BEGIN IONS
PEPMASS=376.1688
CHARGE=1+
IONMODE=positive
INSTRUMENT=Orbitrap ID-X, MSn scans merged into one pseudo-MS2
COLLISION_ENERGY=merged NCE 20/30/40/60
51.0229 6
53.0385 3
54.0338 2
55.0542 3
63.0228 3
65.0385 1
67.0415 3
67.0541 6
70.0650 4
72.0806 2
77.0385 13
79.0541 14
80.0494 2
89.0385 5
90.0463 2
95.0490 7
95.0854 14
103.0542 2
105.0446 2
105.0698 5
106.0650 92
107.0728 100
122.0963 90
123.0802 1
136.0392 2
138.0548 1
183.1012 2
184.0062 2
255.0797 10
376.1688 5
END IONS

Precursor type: [M+H]+
Assigned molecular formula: C19H25N3O3S
Canonical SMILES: Cc1cccc(NC(=O)c2[nH]c(C)c(S(=O)(=O)N3CCCC3)c2C)c1C
Identity: N-(2,3-DIMETHYLPHENYL)-3,5-DIMETHYL-4-(PYRROLIDINE-1-SULFONYL)-1H-PYRROLE-2-CARBOXAMIDE
